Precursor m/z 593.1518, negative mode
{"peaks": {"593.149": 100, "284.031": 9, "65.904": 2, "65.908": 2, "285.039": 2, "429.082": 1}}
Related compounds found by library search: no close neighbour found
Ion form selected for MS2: [M-H]-
Exact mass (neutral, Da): 594.1585
Give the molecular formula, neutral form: C27H30O15
Which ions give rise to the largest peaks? 284.031 C15H8O6-
NP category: Shikimates and Phenylpropanoids; Flavonoids; Flavonols
Q: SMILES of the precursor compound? CC1OC(OC2C(Oc3c(-c4ccc(O)cc4)oc4cc(O)cc(O)c4c3=O)OC(CO)C(O)C2O)C(O)C(O)C1O
Compound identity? kaempferol 3-neohesperidoside
Instrument: Orbitrap ID-X
Collision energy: NCE 20
